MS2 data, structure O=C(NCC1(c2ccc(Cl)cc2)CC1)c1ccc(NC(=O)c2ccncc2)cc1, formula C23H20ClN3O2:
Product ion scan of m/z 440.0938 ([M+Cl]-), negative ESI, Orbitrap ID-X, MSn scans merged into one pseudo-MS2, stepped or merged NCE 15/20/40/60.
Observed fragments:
41.9983 <0.08>, 92.0504 <0.13>, 118.0297 <0.05>, 122.0246 <0.07>, 151.0317 <0.02>, 161.0353 <0.05>, 196.0638 <0.12>, 197.0716 <0.04>, 206.0374 <0.03>, 210.0793 <0.02>, 240.0773 <0.04>, 252.0773 <0.08>, 325.0744 <0.06>, 404.1158 <1.00>
